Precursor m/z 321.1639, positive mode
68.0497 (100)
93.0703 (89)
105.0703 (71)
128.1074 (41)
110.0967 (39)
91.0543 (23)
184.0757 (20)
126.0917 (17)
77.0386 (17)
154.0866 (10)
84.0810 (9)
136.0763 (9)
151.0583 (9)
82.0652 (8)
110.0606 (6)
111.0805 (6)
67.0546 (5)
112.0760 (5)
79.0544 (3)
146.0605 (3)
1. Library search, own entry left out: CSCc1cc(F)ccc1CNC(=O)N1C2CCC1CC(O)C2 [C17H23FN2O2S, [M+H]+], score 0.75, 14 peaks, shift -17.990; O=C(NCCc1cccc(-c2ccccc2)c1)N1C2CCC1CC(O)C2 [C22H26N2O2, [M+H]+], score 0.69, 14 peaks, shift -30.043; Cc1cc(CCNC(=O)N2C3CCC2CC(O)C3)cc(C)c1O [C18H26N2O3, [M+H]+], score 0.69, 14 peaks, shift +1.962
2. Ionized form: [M+H]+
3. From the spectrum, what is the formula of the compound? C17H24N2O2S
4. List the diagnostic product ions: 91.0543 = benzyl/tropylium; 84.0810 = tetrahydropyridinium (piperidine type); 77.0386 = phenyl
5. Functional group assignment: alcohol; urea; thioether; benzene ring; piperidine; pyrrolidine
6. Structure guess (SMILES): CSCc1cccc(CNC(=O)N2C3CCC2CC(O)C3)c1
7. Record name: 3-hydroxy-N-({3-[(methylsulfanyl)methyl]phenyl}methyl)-8-azabicyclo[3.2.1]octane-8-carboxamide
8. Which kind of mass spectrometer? Bruker timsTOF Pro 2
9. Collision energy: 40 eV
10. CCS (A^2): 177.9
